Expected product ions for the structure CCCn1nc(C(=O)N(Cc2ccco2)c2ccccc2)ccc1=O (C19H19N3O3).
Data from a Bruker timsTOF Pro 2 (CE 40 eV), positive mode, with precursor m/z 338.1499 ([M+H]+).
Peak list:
S [> 30 %]: 81.034 [C5H5O+] | M [5–30 %]: 95.061 [C5H7N2+] 96.038 97.040 [C4H5N2O+] 110.048 [C5H6N2O+] 123.019 [C5H3N2O2+] 123.056 [C6H7N2O+] 137.072 [C7H9N2O+] 138.079 [C7H10N2O+] 165.066 [C8H9N2O2+] 228.077 [C12H10N3O2+]
Ion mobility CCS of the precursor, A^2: 180.7
